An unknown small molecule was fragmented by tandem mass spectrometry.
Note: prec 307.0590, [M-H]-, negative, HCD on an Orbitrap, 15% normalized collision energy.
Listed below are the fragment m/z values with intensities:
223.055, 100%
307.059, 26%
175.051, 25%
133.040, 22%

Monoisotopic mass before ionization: 308.0653
What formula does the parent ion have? C14H15N2O2S2-
Formula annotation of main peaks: 223.055 C10H11N2O2S-; 175.051 C9H7N2O2-; 133.040 C7H5N2O-
Interpret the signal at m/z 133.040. C7H5N2O-
What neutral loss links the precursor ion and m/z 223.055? C4H4S
Molecular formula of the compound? C14H16N2O2S2
Rings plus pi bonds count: 8
Detected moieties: amide, alcohol, thioether, pyridine, thiophene
Structure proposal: c1ccc(C(=O)NCC(C)(O)c2cccs2)c(SC)n1
